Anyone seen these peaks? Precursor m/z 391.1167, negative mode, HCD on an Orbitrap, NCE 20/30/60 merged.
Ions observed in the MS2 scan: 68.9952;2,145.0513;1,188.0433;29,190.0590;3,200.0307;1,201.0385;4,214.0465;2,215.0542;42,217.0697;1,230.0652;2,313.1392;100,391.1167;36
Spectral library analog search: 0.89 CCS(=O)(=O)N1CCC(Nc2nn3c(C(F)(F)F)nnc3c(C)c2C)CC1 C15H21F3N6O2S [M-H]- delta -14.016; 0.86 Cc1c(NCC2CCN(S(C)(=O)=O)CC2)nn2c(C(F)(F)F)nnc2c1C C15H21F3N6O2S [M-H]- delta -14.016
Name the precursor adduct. [M-H]-
Candidate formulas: C14H19F3N6O2S (-0.6 ppm), C11H18ClFN10O3 (+1.0 ppm), C15H20F3N4O3P (+3.7 ppm); 81 CHNOPSFCl formulas within 5 ppm
Molecular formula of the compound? C14H19F3N6O2S
Deduced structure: Cc1c(NCC2CCCN2S(C)(=O)=O)nn2c(C(F)(F)F)nnc2c1C
